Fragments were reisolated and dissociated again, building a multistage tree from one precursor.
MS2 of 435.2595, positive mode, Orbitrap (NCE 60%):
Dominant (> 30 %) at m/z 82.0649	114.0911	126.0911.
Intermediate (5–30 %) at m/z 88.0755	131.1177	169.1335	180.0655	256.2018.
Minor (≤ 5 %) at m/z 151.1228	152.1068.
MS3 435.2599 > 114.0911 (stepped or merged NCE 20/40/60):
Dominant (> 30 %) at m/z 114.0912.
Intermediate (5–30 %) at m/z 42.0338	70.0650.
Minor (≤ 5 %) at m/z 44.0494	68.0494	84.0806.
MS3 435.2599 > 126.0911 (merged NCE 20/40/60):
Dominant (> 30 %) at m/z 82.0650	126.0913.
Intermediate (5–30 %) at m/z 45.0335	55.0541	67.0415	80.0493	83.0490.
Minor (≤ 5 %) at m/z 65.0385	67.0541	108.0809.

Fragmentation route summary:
C22H35N4O5+ -(C16H23N3O4)-> C6H12NO+
C22H35N4O5+ -(C15H23N3O4)-> C7H12NO+
adduct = [M+H]+
formula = C22H34N4O5
smiles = COC(=O)c1c(C)[nH]c(C(=O)N2CCC(CC(=O)NCCN3CCOCC3)CC2)c1C
